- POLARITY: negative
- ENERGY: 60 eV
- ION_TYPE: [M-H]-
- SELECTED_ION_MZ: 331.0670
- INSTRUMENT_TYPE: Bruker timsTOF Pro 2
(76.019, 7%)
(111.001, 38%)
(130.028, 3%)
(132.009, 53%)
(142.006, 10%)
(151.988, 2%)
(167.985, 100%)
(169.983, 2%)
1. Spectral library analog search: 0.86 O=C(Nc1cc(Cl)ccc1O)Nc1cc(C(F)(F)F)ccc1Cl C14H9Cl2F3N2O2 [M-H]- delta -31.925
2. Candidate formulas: C14H15ClF2N2O3 (+1.1 ppm), C9H13ClN8O4 (-1.7 ppm), C11H15F3O8 (+7.2 ppm); 88 CHNOPSFCl formulas within 10 ppm
3. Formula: C14H15ClF2N2O3
4. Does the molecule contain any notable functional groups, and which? amide; lactam; benzene ring; aryl chloride
5. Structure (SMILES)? O=C1CCCC(C(=O)Nc2ccc(Cl)cc2OCC(F)F)N1
